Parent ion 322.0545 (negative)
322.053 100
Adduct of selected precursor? [M-H]-. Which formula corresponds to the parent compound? C18H13NO3S. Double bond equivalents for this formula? 13. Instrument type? Orbitrap ID-X. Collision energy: NCE 20%.
